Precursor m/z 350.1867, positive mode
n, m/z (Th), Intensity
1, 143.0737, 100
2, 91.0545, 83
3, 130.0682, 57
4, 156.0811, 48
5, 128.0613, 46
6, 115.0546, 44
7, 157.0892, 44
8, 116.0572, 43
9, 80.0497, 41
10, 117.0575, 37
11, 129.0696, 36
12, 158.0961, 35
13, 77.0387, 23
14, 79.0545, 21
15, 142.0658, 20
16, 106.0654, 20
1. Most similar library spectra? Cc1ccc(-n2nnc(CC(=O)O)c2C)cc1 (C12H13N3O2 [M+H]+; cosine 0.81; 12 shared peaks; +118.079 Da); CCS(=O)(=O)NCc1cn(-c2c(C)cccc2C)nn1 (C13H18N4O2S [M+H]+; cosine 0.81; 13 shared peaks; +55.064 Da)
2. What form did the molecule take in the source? [M+H]+
3. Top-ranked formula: C21H23N3O2
4. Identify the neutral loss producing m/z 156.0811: C10H14N2O2
5. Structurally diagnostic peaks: 91.0545 = benzyl/tropylium, 77.0387 = phenyl
6. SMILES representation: CC(=O)Nc1cc(C(=O)NCc2cccc(N3CC=CC3)c2)ccc1C
7. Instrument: Bruker timsTOF Pro 2
8. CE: 60 eV
9. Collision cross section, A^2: 182.7
